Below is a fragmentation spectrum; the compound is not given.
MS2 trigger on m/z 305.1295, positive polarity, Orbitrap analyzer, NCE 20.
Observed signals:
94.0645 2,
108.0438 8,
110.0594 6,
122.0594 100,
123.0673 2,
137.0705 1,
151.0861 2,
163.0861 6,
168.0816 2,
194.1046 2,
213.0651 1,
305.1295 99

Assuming [M+H]+, what neutral mass results? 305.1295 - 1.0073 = 304.1222 Da.
We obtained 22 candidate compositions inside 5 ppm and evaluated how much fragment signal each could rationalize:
C16H17FN2O3 -0.3 ppm, 97%
C11H18ClFN6O +2.5 ppm, 100%
C10H18FN6O2P +3.1 ppm, 100%
Fragment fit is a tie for C16H17FN2O3 and C11H18ClFN6O. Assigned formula C16H17FN2O3 (-0.3 ppm, RDBE 9).
Explaining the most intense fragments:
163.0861 C9H11N2O+, loss of C7H7FO2
122.0594 C7H8NO+, loss of C9H10FNO2
110.0594 C6H8NO+, loss of C10H10FNO2
108.0438 C6H6NO+, loss of C10H12FNO2
The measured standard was 2-(4-FLUOROPHENOXY)-N-[(2-METHOXYPYRIDIN-3-YL)METHYL]-N-METHYLACETAMIDE (C16H17FN2O3), SMILES COc1ncccc1CN(C)C(=O)COc1ccc(F)cc1.
